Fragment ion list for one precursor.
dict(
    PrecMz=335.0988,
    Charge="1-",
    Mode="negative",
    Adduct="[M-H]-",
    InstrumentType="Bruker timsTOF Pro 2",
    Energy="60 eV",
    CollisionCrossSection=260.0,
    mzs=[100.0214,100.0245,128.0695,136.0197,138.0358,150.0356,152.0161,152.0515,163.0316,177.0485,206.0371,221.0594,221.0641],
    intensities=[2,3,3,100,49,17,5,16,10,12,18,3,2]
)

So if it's [M-H]-, the molecule itself is 335.0988 + 1.0073 = 336.1061 Da.
Accurate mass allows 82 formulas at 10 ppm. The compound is C15H17FN4O2S (+1.3 ppm, 9 rings plus double bonds).
Fragments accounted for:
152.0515 C8H7FNO-, loss of C7H9N3OS
150.0356 C8H5FNO-, loss of C7H11N3OS
Solution: 3-(5-cyclopropyl-1,3,4-thiadiazol-2-yl)-1-[(3-fluoro-4-methoxyphenyl)methyl]-1-methylurea (C15H17FN4O2S), SMILES COc1ccc(CN(C)C(=O)Nc2nnc(C3CC3)s2)cc1F.
